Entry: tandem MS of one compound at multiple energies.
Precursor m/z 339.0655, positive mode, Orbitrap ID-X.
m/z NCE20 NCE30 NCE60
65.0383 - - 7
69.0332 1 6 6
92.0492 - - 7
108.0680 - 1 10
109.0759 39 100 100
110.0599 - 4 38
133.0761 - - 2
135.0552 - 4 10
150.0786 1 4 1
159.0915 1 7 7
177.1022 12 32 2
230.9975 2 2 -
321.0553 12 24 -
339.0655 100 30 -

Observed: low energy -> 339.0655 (C16H17Cl2N2O2+) base peak; high energy -> 109.0759 (C6H9N2+) base peak.
{"adduct": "[M+H]+", "fragments": "321.0553 C16H15Cl2N2O+; 177.1022 C10H13N2O+; 135.0552 C7H7N2O+; 109.0759 C6H9N2+", "formula": "C16H16Cl2N2O2", "smiles": "Cc1ccc(NC(=O)CCCOc2ccc(Cl)cc2Cl)nc1"}
